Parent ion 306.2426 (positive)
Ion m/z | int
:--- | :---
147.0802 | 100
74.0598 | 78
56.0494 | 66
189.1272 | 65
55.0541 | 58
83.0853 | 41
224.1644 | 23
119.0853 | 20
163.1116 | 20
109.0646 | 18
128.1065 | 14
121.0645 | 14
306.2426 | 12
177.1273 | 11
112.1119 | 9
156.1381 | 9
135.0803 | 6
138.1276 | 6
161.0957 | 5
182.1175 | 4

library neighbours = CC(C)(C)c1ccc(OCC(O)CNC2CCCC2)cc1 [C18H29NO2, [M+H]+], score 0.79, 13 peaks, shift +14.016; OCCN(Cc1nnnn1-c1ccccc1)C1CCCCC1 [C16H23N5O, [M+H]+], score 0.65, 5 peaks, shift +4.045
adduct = [M+H]+
formula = C19H31NO2
fragments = 189.1272 C13H17O+, 147.0802 C10H11O+, 74.0598 C3H8NO+, 56.0494 C3H6N+, 55.0541 C4H7+
smiles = Cc1ccc(C(C)C)c(OCC(O)CNC2CCCCC2)c1
instrument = Orbitrap ID-X
collision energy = NCE 45%
